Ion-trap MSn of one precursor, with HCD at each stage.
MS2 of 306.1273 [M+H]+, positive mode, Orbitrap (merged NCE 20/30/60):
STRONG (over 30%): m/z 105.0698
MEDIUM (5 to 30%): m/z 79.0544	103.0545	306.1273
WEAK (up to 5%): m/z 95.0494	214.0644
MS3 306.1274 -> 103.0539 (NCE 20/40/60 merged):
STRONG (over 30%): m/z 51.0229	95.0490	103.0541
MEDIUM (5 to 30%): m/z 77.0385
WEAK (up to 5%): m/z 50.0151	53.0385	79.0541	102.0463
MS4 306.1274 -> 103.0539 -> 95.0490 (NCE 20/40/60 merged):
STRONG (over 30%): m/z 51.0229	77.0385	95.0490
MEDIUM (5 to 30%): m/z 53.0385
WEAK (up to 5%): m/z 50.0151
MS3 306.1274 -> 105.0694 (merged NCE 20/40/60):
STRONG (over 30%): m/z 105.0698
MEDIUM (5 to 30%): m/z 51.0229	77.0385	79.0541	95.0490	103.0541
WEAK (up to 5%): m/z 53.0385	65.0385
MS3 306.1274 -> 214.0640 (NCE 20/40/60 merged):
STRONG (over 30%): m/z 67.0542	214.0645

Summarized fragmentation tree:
C15H20N3O2S+ -(C7H13N3O2S)-> C8H7+
C15H20N3O2S+ -(C7H11N3O2S)-> C8H9+
C15H20N3O2S+ -(C7H8)-> C8H12N3O2S+
Top-ranked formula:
C15H19N3O2S
Candidate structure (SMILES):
Cc1ccccc1CSc1n[nH]c(=O)n1CC1CCCO1
